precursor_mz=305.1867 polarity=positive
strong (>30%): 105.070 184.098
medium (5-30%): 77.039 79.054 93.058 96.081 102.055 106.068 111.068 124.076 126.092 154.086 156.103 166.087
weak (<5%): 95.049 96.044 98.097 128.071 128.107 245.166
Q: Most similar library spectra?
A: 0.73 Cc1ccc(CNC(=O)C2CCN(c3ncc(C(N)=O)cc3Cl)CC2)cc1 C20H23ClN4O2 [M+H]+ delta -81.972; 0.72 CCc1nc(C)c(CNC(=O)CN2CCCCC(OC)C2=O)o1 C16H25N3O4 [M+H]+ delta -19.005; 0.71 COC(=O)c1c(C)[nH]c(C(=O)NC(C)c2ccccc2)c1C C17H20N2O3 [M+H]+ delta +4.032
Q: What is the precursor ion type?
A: [M+H]+
Q: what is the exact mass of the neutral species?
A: 304.1787
Q: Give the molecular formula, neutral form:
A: C17H24N2O3
Q: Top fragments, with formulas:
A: 184.098 C9H14NO3+, 156.103 C8H14NO2+, 124.076 C7H10NO+, 105.070 C8H9+, 96.081 C6H10N+
Q: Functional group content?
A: ester; amide; methoxy; tertiary amine; benzene ring; piperidine
Q: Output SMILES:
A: COC(=O)CN1CCC(C(=O)NCc2ccc(C)cc2)CC1
Q: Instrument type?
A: Bruker timsTOF Pro 2
Q: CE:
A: 40 eV
Q: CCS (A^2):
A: 178.9
